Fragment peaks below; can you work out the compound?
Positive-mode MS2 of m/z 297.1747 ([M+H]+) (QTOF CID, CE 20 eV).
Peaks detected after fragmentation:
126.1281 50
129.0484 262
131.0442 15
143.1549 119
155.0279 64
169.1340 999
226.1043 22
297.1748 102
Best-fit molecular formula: C14H24N4OS. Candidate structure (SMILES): C(C(CC)NC(=O)Nc1nc(C)c(C)s1)N1CCCC1.
